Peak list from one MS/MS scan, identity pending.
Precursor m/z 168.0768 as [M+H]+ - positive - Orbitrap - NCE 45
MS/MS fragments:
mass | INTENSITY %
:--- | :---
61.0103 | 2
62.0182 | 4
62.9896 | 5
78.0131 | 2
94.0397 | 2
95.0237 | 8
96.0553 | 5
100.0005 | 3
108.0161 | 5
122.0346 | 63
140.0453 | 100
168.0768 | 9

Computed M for [M+H]+: 168.0768 - 1.0073 = 167.0695
C7H9N3O2 is the only composition matching at 5 ppm (delta +0.3 ppm, RDBE 5).
Major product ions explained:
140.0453 C5H6N3O2+, loss of ethylene (C2H4)
122.0346 C5H4N3O+, loss of C2H6O
96.0553 C4H6N3+, loss of C3H4O2
95.0237 C4H3N2O+, loss of C3H7NO
Hence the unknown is O=C(O)c1cnn2c1NCCC2, corresponding to C7H9N3O2.
